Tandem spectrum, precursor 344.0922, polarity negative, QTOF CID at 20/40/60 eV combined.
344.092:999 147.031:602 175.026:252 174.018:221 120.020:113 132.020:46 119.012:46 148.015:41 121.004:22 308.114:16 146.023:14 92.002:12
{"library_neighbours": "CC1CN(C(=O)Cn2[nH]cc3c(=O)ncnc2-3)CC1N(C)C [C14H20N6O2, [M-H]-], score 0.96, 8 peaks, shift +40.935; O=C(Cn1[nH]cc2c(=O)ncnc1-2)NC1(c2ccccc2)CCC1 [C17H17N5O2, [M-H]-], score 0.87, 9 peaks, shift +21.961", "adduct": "[M-H]-", "candidate_formulas": "C16H16ClN5O2 (+0.6 ppm), C12H17FN5O4P (-2.2 ppm), C14H15N7O2S (-3.8 ppm), C16H15N3O6 (+9.8 ppm); 78 CHNOPSFCl formulas within 10 ppm", "formula": "C16H16ClN5O2", "fragments": "175.026 C7H3N4O2-; 147.031 C6H3N4O-; 132.020 C6H2N3O-; 120.020 C5H2N3O-", "rdbe": "11", "smiles": "CC(c1ccccc1Cl)N(C)C(=O)Cn1[nH]cc2c(=O)ncnc1-2"}
